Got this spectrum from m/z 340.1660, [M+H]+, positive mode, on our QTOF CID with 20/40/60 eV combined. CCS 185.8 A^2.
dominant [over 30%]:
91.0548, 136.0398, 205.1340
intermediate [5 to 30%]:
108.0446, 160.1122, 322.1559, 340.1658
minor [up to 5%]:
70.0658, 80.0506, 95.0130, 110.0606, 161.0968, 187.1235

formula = C19H21N3O3
smiles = Cc1nc(O)ccc1C(=O)NC1CCCN(Cc2ccccc2)C1=O
